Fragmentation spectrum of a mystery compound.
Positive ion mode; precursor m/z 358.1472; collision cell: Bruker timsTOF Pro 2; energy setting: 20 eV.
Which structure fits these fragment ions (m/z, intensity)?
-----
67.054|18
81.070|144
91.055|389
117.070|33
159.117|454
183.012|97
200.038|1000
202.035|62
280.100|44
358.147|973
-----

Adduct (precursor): [M+H]+
MolecularFormula: C20H23NO3S
Any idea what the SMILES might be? CS(=O)(=O)c1cccc(C(=O)NCC2(c3ccccc3)CCCC2)c1
